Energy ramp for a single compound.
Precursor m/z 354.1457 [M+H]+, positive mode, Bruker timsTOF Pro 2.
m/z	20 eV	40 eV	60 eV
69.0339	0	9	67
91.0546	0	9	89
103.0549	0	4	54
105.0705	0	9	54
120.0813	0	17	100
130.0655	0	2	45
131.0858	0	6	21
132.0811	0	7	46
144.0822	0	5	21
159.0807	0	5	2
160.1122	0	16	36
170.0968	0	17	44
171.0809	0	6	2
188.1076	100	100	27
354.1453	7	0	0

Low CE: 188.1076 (C12H14NO+) most intense. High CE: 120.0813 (C8H10N+) most intense.
Main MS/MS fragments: 188.1076 C12H14NO+; 170.0968 C12H12N+; 160.1122 C11H14N+; 144.0822 C10H10N+; 132.0811 C9H10N+; 131.0858 C10H11+; 130.0655 C9H8N+; 120.0813 C8H10N+. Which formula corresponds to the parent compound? C19H19N3O4. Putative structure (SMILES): O=C(O)c1cccc(C(=O)NC(CN2CCCC2=O)c2ccccc2)n1.
